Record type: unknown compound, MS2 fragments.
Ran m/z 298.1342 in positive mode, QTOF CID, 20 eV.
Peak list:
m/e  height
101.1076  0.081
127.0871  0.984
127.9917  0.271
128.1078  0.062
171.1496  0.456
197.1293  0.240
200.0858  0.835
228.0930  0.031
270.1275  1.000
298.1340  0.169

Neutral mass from [M+H]+: 298.1342 - 1.0073 = 297.1269 Da.
Of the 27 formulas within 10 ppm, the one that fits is C12H19N5O2S (+3.3 ppm, RDBE 6).
Fragment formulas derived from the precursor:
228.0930 C8H14N5OS+, loss of C4H6O
197.1293 C10H17N2O2+, loss of C2H3N3S
171.1496 C9H19N2O+, loss of C3HN3OS
128.1078 C7H14NO+, loss of C5H6N4OS
127.9917 C3H2N3OS+, loss of C9H18N2O
127.0871 C6H11N2O+, loss of C6H9N3OS
101.1076 C5H13N2+, loss of C7H7N3O2S
Putative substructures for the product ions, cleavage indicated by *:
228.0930 *N1CCCN(C(=O)Nc2cnns2)CC1
197.1293 *C(=O)N1CCCN(C(=O)C(C)C)CC1
171.1496 *N1CCCN(C(=O)C(C)C)CC1
127.9917 *C(=O)Nc1cnns1
Result: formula C12H19N5O2S, SMILES CC(C)C(=O)N1CCCN(C(=O)Nc2cnns2)CC1
